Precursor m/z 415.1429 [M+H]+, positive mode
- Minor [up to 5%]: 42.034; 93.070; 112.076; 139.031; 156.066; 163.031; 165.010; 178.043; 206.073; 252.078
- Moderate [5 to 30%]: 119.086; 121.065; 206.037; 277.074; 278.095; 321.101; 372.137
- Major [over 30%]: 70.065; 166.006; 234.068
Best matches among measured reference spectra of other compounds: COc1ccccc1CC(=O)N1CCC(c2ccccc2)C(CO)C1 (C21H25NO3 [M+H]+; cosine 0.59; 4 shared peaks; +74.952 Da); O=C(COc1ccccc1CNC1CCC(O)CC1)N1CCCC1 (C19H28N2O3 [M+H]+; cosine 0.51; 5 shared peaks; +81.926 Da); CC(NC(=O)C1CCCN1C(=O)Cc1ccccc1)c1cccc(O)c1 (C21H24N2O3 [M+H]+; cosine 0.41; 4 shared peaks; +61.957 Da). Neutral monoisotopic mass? 414.1346. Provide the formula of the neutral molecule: C22H23ClN2O4. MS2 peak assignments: 372.137 C21H23ClNO3+; 321.101 C16H18ClN2O3+; 278.095 C15H17ClNO2+; 277.074 C14H14ClN2O2+; 234.068 C13H13ClNO+; 206.037 C11H9ClNO+; 166.006 C8H5ClNO+; 121.065 C8H9O+. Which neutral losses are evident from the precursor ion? CHNO (isocyanic acid) to 372.137. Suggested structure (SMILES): CCN1C(=O)NC(c2ccc(Cl)cc2)C(C(=O)OCCOc2ccccc2)=C1C. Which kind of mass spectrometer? Orbitrap ID-X. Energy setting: NCE 30%.
